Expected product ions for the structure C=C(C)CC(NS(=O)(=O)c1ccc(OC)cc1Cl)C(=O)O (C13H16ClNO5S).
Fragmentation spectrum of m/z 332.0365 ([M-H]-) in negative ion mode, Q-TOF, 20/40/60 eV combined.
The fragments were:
77.9661 3 (NO2S-); 98.9314 4; 141.0033 14 (C6H5O2S-); 204.9726 100 (C7H6ClO3S-); 219.9844 54 (C7H7ClNO3S-);
268.0657 32 (C12H14NO4S-); 296.0593 3 (C13H14NO5S-); 332.0369 65 (C13H15ClNO5S-)
